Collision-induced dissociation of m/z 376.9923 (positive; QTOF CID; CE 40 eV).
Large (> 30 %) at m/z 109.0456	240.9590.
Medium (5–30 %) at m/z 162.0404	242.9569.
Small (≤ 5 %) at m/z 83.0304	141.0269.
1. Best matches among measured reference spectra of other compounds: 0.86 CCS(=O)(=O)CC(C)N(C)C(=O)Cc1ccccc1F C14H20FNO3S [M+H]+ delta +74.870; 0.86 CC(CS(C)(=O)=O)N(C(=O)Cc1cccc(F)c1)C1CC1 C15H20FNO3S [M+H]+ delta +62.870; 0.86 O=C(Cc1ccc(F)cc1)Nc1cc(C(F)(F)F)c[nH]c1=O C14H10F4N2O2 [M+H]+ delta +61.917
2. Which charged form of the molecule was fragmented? [M+H]+
3. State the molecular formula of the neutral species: C14H9BrF4N2O
4. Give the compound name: N-[3-bromo-5-(trifluoromethyl)pyridin-2-yl]-2-(2-fluorophenyl)acetamide
5. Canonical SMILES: O=C(Cc1ccccc1F)Nc1ncc(C(F)(F)F)cc1Br
